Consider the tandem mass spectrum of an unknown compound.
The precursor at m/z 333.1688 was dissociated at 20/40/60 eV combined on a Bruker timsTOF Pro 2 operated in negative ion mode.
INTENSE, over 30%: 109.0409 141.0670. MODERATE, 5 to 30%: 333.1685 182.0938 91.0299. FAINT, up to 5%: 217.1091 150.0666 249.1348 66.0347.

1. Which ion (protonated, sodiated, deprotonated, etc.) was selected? [M-H]-
2. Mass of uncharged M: 334.1753
3. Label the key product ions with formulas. 217.1091 C11H13N4O-, 182.0938 C8H12N3O2-, 141.0670 C6H9N2O2-, 109.0409 C5H5N2O-, 91.0299 C5H3N2-
4. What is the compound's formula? C15H22N6O3
5. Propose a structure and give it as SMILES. COC1CC(c2nc(C)no2)N(C(=O)Nc2ccnn2C(C)C)C1
